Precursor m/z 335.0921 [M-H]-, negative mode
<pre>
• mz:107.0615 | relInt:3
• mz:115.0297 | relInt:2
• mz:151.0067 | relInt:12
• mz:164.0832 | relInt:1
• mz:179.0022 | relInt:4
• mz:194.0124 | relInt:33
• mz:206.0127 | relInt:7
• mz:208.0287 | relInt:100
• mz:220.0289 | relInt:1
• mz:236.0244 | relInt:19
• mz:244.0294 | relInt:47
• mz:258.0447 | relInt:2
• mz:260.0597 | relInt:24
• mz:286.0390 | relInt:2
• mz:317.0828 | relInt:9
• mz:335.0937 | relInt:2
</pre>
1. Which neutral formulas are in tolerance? C15H17ClN4O3 (+1.4 ppm), C8H22ClFN6OS2 (+7.3 ppm), C8H22ClN4O6P (+8.4 ppm), C18H13FN4O2 (-8.6 ppm), C15H22ClFO3S (+9.4 ppm); 92 CHNOPSFCl formulas within 10 ppm
2. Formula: C15H17ClN4O3
3. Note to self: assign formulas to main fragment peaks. 244.0294 C12H7ClN3O-; 208.0287 C9H7ClN3O-; 194.0124 C8H5ClN3O-
4. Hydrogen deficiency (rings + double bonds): 9
5. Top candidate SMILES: CNC(=O)CC1CN(c2nc(O)c3ccc(Cl)cc3n2)CC1O
6. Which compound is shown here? rac-2-[(3R,4S)-1-(7-chloro-4-hydroxyquinazolin-2-yl)-4-hydroxypyrrolidin-3-yl]-N-methylacetamide
7. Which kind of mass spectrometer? Bruker timsTOF Pro 2
8. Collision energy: 40 eV
9. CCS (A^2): 175.4
